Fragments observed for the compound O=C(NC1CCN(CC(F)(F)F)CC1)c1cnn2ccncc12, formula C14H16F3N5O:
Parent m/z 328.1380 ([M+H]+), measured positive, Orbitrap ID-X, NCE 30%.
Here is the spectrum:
| m/z | rel. int. | ion |
|---|---|---|
| 146.0346 | 100 | C7H4N3O+ |
| 164.0680 | 2 | C7H9F3N+ |
| 166.0837 | 10 | C7H11F3N+ |
| 229.1083 | 6 | C12H13N4O+ |
| 328.1374 | 5 | C14H17F3N5O+ |
